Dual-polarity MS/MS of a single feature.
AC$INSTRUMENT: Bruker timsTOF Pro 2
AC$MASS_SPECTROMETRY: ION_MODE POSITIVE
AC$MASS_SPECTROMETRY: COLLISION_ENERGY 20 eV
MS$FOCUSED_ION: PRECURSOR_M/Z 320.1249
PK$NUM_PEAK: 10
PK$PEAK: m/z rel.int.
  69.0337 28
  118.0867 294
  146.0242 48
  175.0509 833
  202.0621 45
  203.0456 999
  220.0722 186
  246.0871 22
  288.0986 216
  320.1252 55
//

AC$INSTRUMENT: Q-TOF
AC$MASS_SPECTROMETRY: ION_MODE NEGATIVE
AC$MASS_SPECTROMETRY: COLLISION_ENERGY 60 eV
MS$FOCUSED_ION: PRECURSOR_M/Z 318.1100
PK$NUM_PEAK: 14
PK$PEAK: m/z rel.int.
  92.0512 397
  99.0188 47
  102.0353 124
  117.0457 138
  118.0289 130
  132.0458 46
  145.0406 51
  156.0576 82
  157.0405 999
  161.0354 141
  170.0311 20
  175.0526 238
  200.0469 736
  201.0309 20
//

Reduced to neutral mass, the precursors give 319.1176 from 320.1249 as [M+H]+; 319.1173 from 318.1100 as [M-H]-.
{"formula": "C15H17N3O5", "fragments": "from the [M-H]- precursor, 200.0469 C10H6N3O2-; 175.0526 C9H7N2O2-; 161.0354 C8H5N2O2-; 157.0405 C9H5N2O-; 117.0457 C7H5N2-", "smiles": "COC(=O)CC(C)NC(=O)Cn1c(=O)[nH]c2ccccc2c1=O", "name": "methyl 3-[2-(2,4-dioxo-1,2,3,4-tetrahydroquinazolin-3-yl)acetamido]butanoate"}
